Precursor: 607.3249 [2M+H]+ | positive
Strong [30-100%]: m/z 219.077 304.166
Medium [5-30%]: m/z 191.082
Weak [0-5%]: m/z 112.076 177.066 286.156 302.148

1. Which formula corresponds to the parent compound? C16H21N3O3
2. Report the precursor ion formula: C32H43N6O6+
3. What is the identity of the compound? N-[3-acetamido-5-(piperidine-1-carbonyl)phenyl]acetamide
4. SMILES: CC(=O)Nc1cc(NC(C)=O)cc(C(=O)N2CCCCC2)c1
5. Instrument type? Bruker timsTOF Pro 2
6. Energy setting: 60 eV
7. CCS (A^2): 236.9
